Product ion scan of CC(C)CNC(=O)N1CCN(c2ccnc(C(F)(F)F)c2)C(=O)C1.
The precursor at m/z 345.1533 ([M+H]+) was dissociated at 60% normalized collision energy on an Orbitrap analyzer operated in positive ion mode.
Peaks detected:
Strong [30-100%]: 189.0631 [C8H8F3N2+],218.0899 [C9H11F3N3+]
Medium [5-30%]: 44.0493 [C2H6N+],56.0493 [C3H6N+],99.0550 [C4H7N2O+],127.0498 [C5H7N2O2+],148.0365 [C6H5F3N+],161.0444,175.0476 [C7H6F3N2+],187.0675
Weak [0-5%]: 71.0600 [C3H7N2+],149.0506 [C8H6FN2+],163.0475 [C6H6F3N2+],167.0413 [C8H5F2N2+],169.0570 [C8H7F2N2+],181.0569 [C9H7F2N2+]
